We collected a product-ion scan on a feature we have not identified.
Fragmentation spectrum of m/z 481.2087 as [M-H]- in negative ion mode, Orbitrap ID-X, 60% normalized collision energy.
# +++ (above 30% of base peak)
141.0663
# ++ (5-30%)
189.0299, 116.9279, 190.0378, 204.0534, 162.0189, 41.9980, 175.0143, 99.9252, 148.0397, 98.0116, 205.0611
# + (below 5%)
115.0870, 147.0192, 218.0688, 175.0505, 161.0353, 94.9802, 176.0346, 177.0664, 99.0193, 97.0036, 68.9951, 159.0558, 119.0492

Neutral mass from [M-H]-: 481.2087 + 1.0073 = 482.2160 Da.
Candidate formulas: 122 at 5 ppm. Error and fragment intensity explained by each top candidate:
C23H32F2N4O3S -0.7 ppm, 88%
C19H31N8O5P +1.0 ppm, 88%
C25H30N4O6 -1.2 ppm, 87%
C17H33F2N8O2PS +1.4 ppm, 88%
Rather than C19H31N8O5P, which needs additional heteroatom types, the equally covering C25H30N4O6 is selected (-1.2 ppm, RDBE 13).
Can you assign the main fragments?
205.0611 C10H9N2O3-, loss of C15H20N2O3
204.0534 C10H8N2O3-, loss of C15H21N2O3
190.0378 C9H6N2O3-, loss of C16H23N2O3
189.0299 C9H5N2O3-, loss of C16H24N2O3
141.0663 C6H9N2O2-, loss of C19H20N2O4
115.0870 C5H11N2O-, loss of C20H18N2O5
41.9980 CNO-, loss of C24H29N3O5; cyanate
So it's COc1cc2ncn(CC(=O)NC(C(=O)NCCc3ccc(O)cc3)C(C)C)c(=O)c2cc1OC, which fits C25H30N4O6.
Assign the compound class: Organic acids and derivatives > Carboxylic acids and derivatives > Amino acids, peptides, and analogues
